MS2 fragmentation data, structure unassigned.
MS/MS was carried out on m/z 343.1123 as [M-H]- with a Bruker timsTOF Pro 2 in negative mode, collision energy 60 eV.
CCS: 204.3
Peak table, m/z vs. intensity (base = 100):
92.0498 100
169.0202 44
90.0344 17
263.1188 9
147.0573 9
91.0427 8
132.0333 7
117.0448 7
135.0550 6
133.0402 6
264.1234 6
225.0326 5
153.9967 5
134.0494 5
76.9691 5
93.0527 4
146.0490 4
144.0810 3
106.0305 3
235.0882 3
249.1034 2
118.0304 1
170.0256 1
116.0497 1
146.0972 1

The [M-H]- assignment implies a neutral mass of 343.1123 + 1.0073 = 344.1196 Da.
Of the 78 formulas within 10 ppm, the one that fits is C18H20N2O3S (+0.3 ppm, RDBE 10).
Peak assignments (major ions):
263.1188 C17H15N2O-, loss of CH4O2S
169.0202 C7H7NO2S-, loss of C11H12NO
147.0573 C8H7N2O-, loss of C10H12O2S
92.0498 C6H6N-, loss of C12H13NO3S
90.0344 C6H4N-, loss of C12H15NO3S
Substructures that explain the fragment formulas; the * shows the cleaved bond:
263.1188 *Nc1ccc(C(=O)NCC2(c3ccccc3)CC2)cc1
169.0202 *c1ccc(NS(C)(=O)=O)cc1
147.0573 *CNC(=O)c1ccc(N*)cc1
92.0498 *Nc1ccc(*)cc1
Match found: C18H20N2O3S / CS(=O)(=O)Nc1ccc(C(=O)NCC2(c3ccccc3)CC2)cc1
